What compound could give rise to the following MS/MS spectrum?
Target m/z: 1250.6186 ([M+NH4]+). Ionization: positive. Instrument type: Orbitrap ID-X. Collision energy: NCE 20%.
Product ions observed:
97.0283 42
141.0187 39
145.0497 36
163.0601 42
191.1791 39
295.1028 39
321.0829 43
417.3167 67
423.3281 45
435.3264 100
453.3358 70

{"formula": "C59H92O27", "class": "Prenol lipids / Terpene glycosides", "groups": "carboxylic acid; ester; alcohol; glycoside", "smiles": "C1CC2C(C)(C)C(OC3OC(C(=O)O)C(O)C(OC4OCC(O)C(OC5OCC(O)C(O)C5O)C4O)C3OC3OC(CO)C(O)C(O)C3O)CCC2(C)C2CC=C3C4CC(C)(C)C(OC(=O)C(C)=CC)C(OC(C)=O)C4(CO)C(O)C(O)C3(C)C12C"}
